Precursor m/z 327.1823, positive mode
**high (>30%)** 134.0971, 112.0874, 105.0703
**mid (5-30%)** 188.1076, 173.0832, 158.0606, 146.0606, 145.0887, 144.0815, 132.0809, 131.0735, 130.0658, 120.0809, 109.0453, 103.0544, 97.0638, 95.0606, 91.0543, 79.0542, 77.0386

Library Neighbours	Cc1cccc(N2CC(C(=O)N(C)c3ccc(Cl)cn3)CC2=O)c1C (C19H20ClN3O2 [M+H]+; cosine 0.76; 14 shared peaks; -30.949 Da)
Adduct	[M+H]+
Formula	C18H22N4O2
Groups	amide, lactam, benzene ring, pyrazole
Name	N-(3,4-dimethyl-1H-pyrazol-5-yl)-1-(2,3-dimethylphenyl)-5-oxopyrrolidine-3-carboxamide
Smiles	Cc1cccc(N2CC(C(=O)Nc3[nH]nc(C)c3C)CC2=O)c1C
Instrument	Bruker timsTOF Pro 2
Collision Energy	60 eV
Ccs	182.2
